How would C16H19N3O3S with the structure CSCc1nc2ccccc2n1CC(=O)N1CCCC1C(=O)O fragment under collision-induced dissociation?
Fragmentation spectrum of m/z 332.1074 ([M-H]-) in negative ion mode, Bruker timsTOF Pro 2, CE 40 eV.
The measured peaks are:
LARGE (>30%): 114.055 [C5H8NO2-] / 161.018 [C8H5N2S-]. MEDIUM (5-30%): 130.053 [C8H6N2-] / 131.060 [C8H7N2-] / 143.061 [C9H7N2-] / 170.048 [C10H6N2O-] / 171.056 [C10H7N2O-] / 242.129 [C14H16N3O-].
